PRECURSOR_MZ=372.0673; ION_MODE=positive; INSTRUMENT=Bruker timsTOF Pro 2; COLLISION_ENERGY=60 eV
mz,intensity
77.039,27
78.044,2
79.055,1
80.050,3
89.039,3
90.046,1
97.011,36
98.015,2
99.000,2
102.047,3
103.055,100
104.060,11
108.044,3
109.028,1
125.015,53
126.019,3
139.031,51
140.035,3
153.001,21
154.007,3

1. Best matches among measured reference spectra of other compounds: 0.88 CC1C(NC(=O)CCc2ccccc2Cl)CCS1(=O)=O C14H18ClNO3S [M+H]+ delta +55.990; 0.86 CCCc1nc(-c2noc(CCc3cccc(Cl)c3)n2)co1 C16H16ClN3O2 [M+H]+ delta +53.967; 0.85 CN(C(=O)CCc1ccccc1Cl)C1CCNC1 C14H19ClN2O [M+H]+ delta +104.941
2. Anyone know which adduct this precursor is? [M+H]+
3. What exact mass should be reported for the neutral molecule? 371.0594
4. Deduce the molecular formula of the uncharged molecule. C16H18ClNO5S
5. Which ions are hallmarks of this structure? 125.015 = chlorobenzyl, 77.039 = phenyl
6. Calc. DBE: 8
7. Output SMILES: O=C(O)C1CCS(=O)(=O)C12CN(C(=O)CCc1ccccc1Cl)C2
